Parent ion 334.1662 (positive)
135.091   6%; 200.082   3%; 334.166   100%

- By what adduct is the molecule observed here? [M+H]+
- Which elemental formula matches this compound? C19H19N5O
- MS2 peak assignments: 135.091 C8H11N2+
- Total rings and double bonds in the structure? 13
- Predicted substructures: amide, benzene ring, pyrazole, pyrimidine
- Tentative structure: Cc1cc(C(=O)Nc2cc(C)nn2-c2ccccc2)nc(C2CC2)n1
- Instrument: Orbitrap ID-X
- Energy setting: 20% (normalized)
